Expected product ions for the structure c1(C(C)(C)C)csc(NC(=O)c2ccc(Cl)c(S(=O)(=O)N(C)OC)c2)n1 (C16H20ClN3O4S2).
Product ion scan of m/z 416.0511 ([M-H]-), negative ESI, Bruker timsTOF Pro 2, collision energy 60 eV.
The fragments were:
Ion m/z	Relative	Ion
139.0325	6
154.0582	67
172.0105	23
179.0011	39
200.0041	6
208.0656	8
209.9789	10
234.9745	58	C10H4ClN2OS-
241.0441	23	C13H9N2OS-
259.0657	14
277.0218	100	C13H10ClN2OS-
291.0380	44	C14H12ClN2OS-
